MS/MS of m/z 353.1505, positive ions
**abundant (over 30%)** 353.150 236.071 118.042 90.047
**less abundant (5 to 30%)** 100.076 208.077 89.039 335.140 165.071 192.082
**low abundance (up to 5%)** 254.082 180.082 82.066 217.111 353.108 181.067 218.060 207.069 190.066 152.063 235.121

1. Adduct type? [M+H]+
2. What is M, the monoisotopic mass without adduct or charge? 352.1423
3. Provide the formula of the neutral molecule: C20H20N2O4
4. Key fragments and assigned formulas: 236.071 C15H10NO2+; 208.077 C14H10NO+; 118.042 C8H6O+; 100.076 C5H10NO+; 90.047 C7H6+
5. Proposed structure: N#Cc1ccccc1OCc1cccc(C(=O)N2CC(O)CC2CO)c1
6. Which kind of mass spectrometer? Bruker timsTOF Pro 2
7. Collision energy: stepped 20/40/60 eV
8. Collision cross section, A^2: 180.9
